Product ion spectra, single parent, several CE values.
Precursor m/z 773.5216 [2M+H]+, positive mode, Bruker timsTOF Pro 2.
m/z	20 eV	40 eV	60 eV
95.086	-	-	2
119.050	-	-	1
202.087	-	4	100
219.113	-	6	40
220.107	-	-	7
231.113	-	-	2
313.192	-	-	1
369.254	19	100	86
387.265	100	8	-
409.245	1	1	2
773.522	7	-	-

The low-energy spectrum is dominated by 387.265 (C23H35N2O3+), the high-energy spectrum by 202.087 (C12H12NO2+).
List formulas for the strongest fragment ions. 387.265 C23H35N2O3+, 369.254 C23H33N2O2+, 219.113 C12H15N2O2+, 202.087 C12H12NO2+
Suggest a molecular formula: C23H34N2O3
Report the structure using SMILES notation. CC(C)(C)C1CCC(O)(CNC(=O)c2cccc(CN3CCCC3=O)c2)CC1
